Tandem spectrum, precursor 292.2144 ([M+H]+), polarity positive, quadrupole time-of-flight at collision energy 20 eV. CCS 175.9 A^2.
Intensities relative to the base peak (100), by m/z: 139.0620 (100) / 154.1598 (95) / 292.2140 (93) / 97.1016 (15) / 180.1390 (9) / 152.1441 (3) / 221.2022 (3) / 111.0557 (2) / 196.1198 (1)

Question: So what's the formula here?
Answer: C15H25N5O
Question: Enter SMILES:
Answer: Cc1c(NC(=O)N(CC2CCCCC2)C2CC2)nnn1C
